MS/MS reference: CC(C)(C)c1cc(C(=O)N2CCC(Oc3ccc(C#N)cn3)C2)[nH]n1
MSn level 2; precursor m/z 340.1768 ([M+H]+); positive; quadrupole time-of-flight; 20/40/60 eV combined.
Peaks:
| m/z | rel. int. | ion |
|---|---|---|
| 70.0662 | 22 | C4H8N+ |
| 95.0244 | 22 | C4H3N2O+ |
| 108.0687 | 50 | C6H8N2+ |
| 136.0637 | 61 |  |
| 151.0874 | 999 | C8H11N2O+ |
| 220.1452 | 215 | C12H18N3O+ |
| 340.1774 | 167 | C18H22N5O2+ |
CCS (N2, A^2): 191.3
